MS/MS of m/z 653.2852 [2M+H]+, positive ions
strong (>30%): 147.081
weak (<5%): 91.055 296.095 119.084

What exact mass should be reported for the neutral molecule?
326.1379
Chemical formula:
C17H18N4O3
Peak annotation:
147.081 C10H11O+; 91.055 C7H7+
Any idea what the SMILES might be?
CC(C)c1ccc(C(=O)NCCn2cc(C#N)c(=O)[nH]c2=O)cc1
MS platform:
Bruker timsTOF Pro 2
Which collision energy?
60 eV
Collision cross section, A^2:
244.0
